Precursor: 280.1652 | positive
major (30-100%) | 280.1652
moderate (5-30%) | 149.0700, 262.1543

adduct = [M+H]+
candidate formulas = C12H23F2N3S (-0.5 ppm), C14H21N3O3 (-1.3 ppm), C8H22N7O2P (+2.4 ppm); 5 CHNOPSFCl formulas within 5 ppm
formula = C14H21N3O3
groups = amide; alcohol; pyridine
smiles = CN(C)c1ccc(C(=O)NCC2(O)CCOCC2)cn1
instrument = Orbitrap ID-X
collision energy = NCE 20
